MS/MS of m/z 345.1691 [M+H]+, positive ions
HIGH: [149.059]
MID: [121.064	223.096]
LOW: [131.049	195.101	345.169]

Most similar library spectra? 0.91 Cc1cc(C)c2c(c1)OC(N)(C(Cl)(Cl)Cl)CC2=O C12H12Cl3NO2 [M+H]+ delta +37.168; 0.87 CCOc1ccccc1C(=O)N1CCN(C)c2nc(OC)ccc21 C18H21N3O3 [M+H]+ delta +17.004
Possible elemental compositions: C20H24O5 (-1.6 ppm), C16H20F4N4 (-1.7 ppm), C21H25FOS (+2.4 ppm); 27 CHNOPSFCl formulas within 5 ppm
Write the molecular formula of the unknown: C20H24O5
Which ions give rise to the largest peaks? 223.096 C12H15O4+, 149.059 C9H9O2+, 121.064 C8H9O+
Which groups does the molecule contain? ketone; methoxy; benzene ring
Please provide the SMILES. CCOc1cc(C(=O)c2ccccc2OCC)c(OCC)cc1OC
MS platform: Orbitrap ID-X
Which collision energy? 20% (normalized)
